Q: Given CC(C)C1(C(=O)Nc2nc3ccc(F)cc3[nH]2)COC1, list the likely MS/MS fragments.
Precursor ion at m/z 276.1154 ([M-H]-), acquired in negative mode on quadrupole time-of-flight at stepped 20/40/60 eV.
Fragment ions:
over 30%: 150.0471 [C7H5FN3-], 246.1057 [C13H13FN3O-], 276.1164 [C14H15FN3O2-]. 5 to 30%: 160.0323 [C8H3FN3-], 162.0473 [C8H5FN3-], 176.0269 [C8H3FN3O-]. up to 5%: 135.0361 [C7H4FN2-], 149.0397.
CCS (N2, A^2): 166.3
